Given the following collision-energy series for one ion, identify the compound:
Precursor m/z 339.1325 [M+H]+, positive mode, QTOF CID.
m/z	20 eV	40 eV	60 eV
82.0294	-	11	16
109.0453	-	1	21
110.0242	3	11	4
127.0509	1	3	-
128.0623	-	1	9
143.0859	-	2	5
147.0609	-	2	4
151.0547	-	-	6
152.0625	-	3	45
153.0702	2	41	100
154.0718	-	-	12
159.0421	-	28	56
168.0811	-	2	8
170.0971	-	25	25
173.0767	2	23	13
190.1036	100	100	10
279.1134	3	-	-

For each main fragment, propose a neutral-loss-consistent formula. 159.0421 C8H6F3+; 110.0242 C5H4NO2+; 109.0453 C7H6F+. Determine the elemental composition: C17H17F3N2O2. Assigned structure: Cc1cc(C(=O)NC2CCCC2c2ccccc2C(F)(F)F)on1.
